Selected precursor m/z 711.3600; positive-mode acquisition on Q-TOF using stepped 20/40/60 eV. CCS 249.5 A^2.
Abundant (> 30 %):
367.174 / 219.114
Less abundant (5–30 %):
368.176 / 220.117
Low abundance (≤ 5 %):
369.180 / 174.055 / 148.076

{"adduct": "[2M+Na]+", "formula": "C18H24N4O3", "fragments": "367.174 C18H24N4NaO3+; 219.114 C12H15N2O2+", "smiles": "CN(C)C(=O)C1CN(Cc2noc(C(C)(C)C)n2)c2ccccc2O1"}
